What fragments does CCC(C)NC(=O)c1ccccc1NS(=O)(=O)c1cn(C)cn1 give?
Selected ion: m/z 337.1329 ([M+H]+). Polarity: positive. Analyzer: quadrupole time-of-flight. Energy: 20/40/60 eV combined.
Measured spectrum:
77.0387;4 (C6H5+)
83.0606;5 (C4H7N2+)
104.0497;8 (C7H6N+)
119.0370;7
119.0608;6 (C7H7N2+)
120.0446;16 (C7H6NO+)
131.0606;27 (C8H7N2+)
132.0447;19
146.0616;5 (C9H8NO+)
159.0554;17 (C9H7N2O+)
173.0726;4 (C10H9N2O+)
185.0584;7
199.0746;9
200.0822;50
264.0443;100 (C11H10N3O3S+)
266.0421;6
337.1334;19 (C15H21N4O3S+)
Collision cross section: 179.5
